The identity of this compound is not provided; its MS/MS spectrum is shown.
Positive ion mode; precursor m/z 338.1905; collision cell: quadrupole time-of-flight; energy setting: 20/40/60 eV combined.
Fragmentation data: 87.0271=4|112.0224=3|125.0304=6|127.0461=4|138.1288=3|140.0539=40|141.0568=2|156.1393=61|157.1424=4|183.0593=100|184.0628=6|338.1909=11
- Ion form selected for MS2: [M+H]+
- Neutral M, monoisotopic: 337.1824
- Which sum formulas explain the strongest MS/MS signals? 183.0593 C8H11N2OS+; 156.1393 C9H18NO+; 140.0539 C7H10NS+
- How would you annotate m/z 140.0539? C7H10NS+
- Molecular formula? C17H27N3O2S
- Structure, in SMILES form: CCc1cnc(CCNC(=O)N2CCC(C3CCCO3)CC2)s1
